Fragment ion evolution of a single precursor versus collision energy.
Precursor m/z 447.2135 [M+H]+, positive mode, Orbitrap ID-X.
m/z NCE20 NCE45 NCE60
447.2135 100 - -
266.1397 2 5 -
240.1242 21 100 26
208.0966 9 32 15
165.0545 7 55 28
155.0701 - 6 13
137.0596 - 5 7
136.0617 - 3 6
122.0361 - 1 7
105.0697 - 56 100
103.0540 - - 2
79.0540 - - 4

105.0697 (C8H9+) becomes the base peak at high energy, while 447.2135 (C24H27N6O3+) holds that role at low energy.
Fragment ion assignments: 240.1242 C13H14N5+, 208.0966 C11H14NO3+, 165.0545 C9H9O3+, 105.0697 C8H9+
Give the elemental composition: C24H26N6O3
What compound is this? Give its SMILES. c1(NCCc2ccccc2)ncnc2c1cnn2CCNC(=O)c1cc(OC)cc(OC)c1
